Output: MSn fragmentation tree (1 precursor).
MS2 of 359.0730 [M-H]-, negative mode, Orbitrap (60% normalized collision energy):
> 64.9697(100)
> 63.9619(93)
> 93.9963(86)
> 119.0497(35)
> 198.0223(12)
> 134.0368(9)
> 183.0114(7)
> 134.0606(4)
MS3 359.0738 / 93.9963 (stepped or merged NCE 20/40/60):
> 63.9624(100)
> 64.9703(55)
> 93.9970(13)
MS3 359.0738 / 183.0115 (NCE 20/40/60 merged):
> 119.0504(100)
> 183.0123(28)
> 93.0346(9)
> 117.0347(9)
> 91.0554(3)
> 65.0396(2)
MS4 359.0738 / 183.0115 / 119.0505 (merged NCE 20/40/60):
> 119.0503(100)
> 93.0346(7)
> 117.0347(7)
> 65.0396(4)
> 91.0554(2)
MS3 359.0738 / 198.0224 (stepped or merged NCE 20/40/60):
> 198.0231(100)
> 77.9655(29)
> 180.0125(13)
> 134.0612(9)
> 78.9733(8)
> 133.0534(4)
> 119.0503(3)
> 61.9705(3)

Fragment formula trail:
C14H19N2O5S2-, minus C13H15NO3S gives CH4NO2S-
C14H19N2O5S2-, minus C6H12N2O2S gives C8H7O3S-, minus O2S gives C8H7O-
C14H19N2O5S2-, minus C6H11NO2S gives C8H8NO3S-
Determine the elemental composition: C14H20N2O5S2. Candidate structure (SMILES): CNS(=O)(=O)C1CCN(S(=O)(=O)c2cccc3c2OCC3)CC1.
